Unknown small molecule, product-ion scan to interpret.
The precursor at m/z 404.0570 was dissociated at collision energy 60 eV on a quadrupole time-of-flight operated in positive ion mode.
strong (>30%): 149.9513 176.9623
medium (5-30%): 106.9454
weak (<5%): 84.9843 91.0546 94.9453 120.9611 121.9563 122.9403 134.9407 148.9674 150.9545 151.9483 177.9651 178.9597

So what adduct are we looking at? [M+H]+. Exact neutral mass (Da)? 403.0490. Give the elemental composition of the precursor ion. C19H16Cl2N3O3+. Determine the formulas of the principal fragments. 176.9623 C5H3Cl2N2O+, 91.0546 C7H7+. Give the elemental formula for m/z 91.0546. C7H7+. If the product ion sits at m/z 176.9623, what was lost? C14H13NO2. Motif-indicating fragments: 91.0546 = benzyl/tropylium. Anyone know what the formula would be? C19H15Cl2N3O3. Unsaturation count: 13. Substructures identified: amide; benzene ring; aryl chloride. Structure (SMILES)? O=C(Cn1ncc(Cl)c(Cl)c1=O)Nc1ccc(OCc2ccccc2)cc1.
